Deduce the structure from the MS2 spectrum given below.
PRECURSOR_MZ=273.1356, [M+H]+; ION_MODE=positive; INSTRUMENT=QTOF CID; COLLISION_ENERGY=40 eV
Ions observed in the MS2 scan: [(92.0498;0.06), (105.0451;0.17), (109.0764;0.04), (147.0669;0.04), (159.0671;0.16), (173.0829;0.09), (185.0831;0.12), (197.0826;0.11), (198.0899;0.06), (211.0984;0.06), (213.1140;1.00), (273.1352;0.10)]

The [M+H]+ assignment implies a neutral mass of 273.1356 - 1.0073 = 272.1283 Da.
Within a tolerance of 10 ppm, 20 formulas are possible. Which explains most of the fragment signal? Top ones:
C14H16N4O2 +3.7 ppm, 100%
C10H21FO7 +4.4 ppm, 70%
C9H17ClN8 +6.8 ppm, 14%
C9H16F4N4O +8.5 ppm, 70%
C9H14F2N8 -9.6 ppm, 87%
Chosen: C14H16N4O2. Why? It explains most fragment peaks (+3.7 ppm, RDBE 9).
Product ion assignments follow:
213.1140 C12H13N4+, loss of C2H4O2
211.0984 C12H11N4+, loss of C2H6O2
197.0826 C11H9N4+, loss of C3H8O2
185.0831 C10H9N4+, loss of C4H8O2
173.0829 C9H9N4+, loss of C5H8O2
159.0671 C8H7N4+, loss of C6H10O2
147.0669 C7H7N4+, loss of C7H10O2
105.0451 C6H5N2+, loss of C8H12N2O2
Rough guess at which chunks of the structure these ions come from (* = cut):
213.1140 *C1CCc2nnc(-c3cccnc3)n2CC1
211.0984 *C1CCc2nnc(-c3cccnc3)n2CC1
197.0826 *CCc1nnc(-c2cccnc2)n1CC*
147.0669 *c1nnc(-c2cccnc2)n1*
So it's C1CC(C(=O)OC)CCn2c1nnc2-c1cccnc1, which fits C14H16N4O2.
Exact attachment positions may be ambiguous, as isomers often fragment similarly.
